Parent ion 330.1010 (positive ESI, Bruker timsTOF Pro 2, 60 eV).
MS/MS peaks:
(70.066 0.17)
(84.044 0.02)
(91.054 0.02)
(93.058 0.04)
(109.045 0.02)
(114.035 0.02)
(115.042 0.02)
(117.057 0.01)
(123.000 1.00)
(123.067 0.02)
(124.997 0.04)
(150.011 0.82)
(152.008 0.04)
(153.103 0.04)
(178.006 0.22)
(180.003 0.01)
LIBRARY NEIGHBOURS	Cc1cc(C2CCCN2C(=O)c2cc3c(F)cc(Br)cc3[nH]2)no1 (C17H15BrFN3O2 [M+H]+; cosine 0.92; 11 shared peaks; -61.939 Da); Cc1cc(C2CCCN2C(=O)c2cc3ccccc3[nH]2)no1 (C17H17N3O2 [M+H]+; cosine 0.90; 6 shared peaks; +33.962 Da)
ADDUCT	[M+H]+
FORMULA	C17H16ClN3O2
DIAGNOSTIC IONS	70.066 = pyrrolinium (proline/pyrrolidine immonium)
SMILES	Cc1cc(C2CCCN2C(=O)c2[nH]c3ccccc3c2Cl)no1
